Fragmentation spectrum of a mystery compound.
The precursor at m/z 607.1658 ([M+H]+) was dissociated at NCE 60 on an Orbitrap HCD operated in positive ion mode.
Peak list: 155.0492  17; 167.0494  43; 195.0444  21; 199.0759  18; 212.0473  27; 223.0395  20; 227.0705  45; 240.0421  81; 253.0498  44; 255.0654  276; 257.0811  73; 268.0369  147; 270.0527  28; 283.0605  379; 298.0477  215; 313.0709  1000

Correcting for [M+H]+, the parent compound comes out at 607.1658 - 1.0073 = 606.1585 Da.
Accurate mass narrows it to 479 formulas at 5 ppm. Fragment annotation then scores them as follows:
C29H35Cl2F3O4S 0.0 ppm, 100%
C30H33ClFO8P -0.1 ppm, 100%
C28H30O15 +0.1 ppm, 100%
C28H21F3N8O5 -0.3 ppm, 100%
C31H33Cl2FO7 -0.4 ppm, 100%
Tie-break: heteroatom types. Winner C28H30O15 (+0.1 ppm, RDBE 14); runner-up C28H21F3N8O5 needs more element kinds.
Diagnostic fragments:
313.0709 C17H13O6+, loss of C11H18O9
298.0477 C16H10O6+, loss of C12H21O9
283.0605 C16H11O5+, loss of C12H20O10
268.0369 C15H8O5+, loss of C13H23O10
255.0654 C15H11O4+, loss of C13H20O11
253.0498 C15H9O4+, loss of C13H22O11
Substructure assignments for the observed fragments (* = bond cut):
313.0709 *Oc1cc2occ(-c3ccc4c(c3)OCO4)c(=O)c2cc1OC
298.0477 *Oc1cc2occ(-c3ccc4c(c3)OCO4)c(=O)c2cc1O*
We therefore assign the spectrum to COc1cc2c(=O)c(-c3ccc4c(c3)OCO4)coc2cc1OC1OC(COC2OCC(O)(CO)C2O)C(O)C(O)C1O, a compound of formula C28H30O15.
What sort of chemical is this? Isoflavonoids / Isoflavonoid O-glycosides
